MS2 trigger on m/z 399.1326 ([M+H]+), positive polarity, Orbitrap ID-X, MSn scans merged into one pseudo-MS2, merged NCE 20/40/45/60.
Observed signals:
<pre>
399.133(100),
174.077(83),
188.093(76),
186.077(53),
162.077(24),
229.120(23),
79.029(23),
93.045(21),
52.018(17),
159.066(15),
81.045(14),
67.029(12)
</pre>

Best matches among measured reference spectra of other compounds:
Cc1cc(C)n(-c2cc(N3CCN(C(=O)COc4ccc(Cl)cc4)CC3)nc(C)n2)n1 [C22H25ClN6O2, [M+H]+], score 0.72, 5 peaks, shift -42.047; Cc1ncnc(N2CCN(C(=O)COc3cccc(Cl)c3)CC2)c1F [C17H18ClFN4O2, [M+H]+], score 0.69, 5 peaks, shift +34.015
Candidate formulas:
C19H19ClN6O2 (-1.2 ppm), C16H25ClF2N2O3S (+2.7 ppm), C16H19F5N2O4 (-3.0 ppm), C14H22ClF3N6S (-3.5 ppm), C9H19F5N8O2S (-4.7 ppm); 87 CHNOPSFCl formulas within 5 ppm
From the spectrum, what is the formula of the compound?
C19H19ClN6O2
Formula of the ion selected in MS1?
C19H20ClN6O2+
Structure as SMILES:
O=C(COc1ccc(Cl)cc1)N1CCN(c2cc(-n3cccn3)ncn2)CC1
